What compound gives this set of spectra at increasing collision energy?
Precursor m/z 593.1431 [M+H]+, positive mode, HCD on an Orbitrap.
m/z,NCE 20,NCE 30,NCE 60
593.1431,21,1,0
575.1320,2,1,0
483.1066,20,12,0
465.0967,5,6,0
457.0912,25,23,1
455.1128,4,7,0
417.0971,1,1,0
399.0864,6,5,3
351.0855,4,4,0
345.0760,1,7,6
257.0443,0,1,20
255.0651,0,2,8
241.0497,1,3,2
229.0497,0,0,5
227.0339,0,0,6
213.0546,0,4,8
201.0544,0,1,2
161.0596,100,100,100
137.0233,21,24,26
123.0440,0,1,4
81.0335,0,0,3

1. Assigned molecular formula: C34H24O10
2. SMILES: CC12CC(c3ccc(O)cc3O1)C13OC1(c1ccc(O)cc1O)Oc1cc(-c4cc5ccc(O)cc5o4)cc(O)c1C3C2=O
3. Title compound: Mulberrofuran q
4. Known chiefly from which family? Moraceae
